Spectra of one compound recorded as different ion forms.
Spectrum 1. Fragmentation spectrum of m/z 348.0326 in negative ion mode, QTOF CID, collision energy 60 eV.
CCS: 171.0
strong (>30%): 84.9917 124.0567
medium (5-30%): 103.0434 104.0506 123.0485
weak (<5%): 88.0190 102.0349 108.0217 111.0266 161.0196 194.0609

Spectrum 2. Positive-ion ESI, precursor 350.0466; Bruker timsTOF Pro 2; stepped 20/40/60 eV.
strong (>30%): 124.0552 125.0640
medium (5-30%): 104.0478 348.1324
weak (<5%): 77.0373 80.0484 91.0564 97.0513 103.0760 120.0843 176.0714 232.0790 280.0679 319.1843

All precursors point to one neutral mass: 349.0399 from 348.0326 as [M-H]-, 349.0393 from 350.0466 as [M+H]+.
Formula	C14H11F4NO3S
Fragments	from the [M+H]+ precursor, 125.0640 C7H8FN+, 124.0552 C7H7FN+, 104.0478 C7H6N+
Smiles	Cc1ccc(F)c(NS(=O)(=O)c2ccc(OC(F)(F)F)cc2)c1
Name	N-(2-fluoro-5-methylphenyl)-4-(trifluoromethoxy)benzene-1-sulfonamide
